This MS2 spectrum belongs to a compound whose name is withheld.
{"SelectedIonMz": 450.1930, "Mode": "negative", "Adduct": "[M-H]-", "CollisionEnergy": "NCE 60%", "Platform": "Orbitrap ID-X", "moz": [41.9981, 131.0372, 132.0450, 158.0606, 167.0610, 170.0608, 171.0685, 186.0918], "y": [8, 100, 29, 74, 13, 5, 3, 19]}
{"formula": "C27H25N5O2", "smiles": "Cc1nn(-c2ccccc2)c2nc(C(=O)N3CCC(C4C(=O)Nc5ccccc54)CC3)ccc12"}
